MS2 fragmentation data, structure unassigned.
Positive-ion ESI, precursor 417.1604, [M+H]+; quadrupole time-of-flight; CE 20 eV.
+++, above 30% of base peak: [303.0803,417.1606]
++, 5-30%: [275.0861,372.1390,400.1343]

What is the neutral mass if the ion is [M+H]+? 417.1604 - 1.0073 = 416.1531 Da.
Taking C20H24N4O4S from the 169 candidates at 10 ppm (+3.1 ppm error, RDBE 11).
Proposed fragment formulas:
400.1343 C20H22N3O4S+, loss of ammonia (H3N)
372.1390 C19H22N3O3S+, loss of formamide (or NH3 + CO) (CH3NO)
303.0803 C15H15N2O3S+, loss of C5H10N2O
275.0861 C14H15N2O2S+, loss of C6H10N2O2
Fragment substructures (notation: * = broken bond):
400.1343 *C(=O)C1CCCN1C(=O)C1CCN(C(=O)c2csc(-c3ccc(C)o3)n2)CC1
372.1390 *C1CCCN1C(=O)C1CCN(C(=O)c2csc(-c3ccc(C)o3)n2)CC1
303.0803 *C(=O)C1CCN(C(=O)c2csc(-c3ccc(C)o3)n2)CC1
275.0861 *C1CCN(C(=O)c2csc(-c3ccc(C)o3)n2)CC1
Our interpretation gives 1-{1-[2-(5-methylfuran-2-yl)-1,3-thiazole-4-carbonyl]piperidine-4-carbonyl}pyrrolidine-2-carboxamide (C20H24N4O4S): Cc1ccc(-c2nc(C(=O)N3CCC(C(=O)N4CCCC4C(N)=O)CC3)cs2)o1
